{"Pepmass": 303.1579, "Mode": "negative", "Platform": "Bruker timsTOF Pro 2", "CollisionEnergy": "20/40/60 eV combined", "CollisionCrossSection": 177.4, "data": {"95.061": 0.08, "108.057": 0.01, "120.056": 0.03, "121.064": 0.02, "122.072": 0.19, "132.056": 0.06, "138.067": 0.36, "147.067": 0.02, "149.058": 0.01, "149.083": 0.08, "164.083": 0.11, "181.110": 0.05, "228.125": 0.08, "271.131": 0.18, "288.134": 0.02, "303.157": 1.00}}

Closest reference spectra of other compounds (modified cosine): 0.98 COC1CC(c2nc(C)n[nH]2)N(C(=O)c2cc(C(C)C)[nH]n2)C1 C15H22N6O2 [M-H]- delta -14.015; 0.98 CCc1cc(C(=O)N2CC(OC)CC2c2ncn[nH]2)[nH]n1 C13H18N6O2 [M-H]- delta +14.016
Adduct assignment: [M-H]-
Determine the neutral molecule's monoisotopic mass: 304.1648
Possible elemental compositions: C14H20N6O2 (+1.3 ppm), C11H21FN6O3 (-2.4 ppm), C13H25ClN4O2 (-4.7 ppm), C14H22F6 (+8.6 ppm); 23 CHNOPSFCl formulas within 10 ppm
Top-ranked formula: C14H20N6O2
Fragment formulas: 271.131 C13H15N6O-; 138.067 C6H8N3O-; 122.072 C6H8N3-
Proposed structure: CCc1cc(C(=O)N2CC(OC)CC2c2nc(C)n[nH]2)[nH]n1
